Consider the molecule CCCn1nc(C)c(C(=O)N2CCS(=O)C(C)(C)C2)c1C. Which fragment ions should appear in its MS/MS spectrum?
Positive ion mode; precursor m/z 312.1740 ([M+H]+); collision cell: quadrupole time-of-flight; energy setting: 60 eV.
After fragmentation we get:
Strong (>30%) | 123.0558 [C6H7N2O+]
Medium (5-30%) | 77.0056 [C2H5OS+],95.0607 [C5H7N2+],97.0764 [C5H9N2+],109.0767 [C6H9N2+],122.0475 [C6H6N2O+],138.1154 [C8H14N2+],165.1027 [C9H13N2O+]
Weak (<5%) | 82.0289 [C4H4NO+],82.0652 [C5H8N+],96.0689 [C5H8N2+],96.0809 [C6H10N+],123.0925 [C7H11N2+],152.0825 [C7H10N3O+],166.1012,178.0979 [C9H12N3O+]
CCS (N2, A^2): 174.9
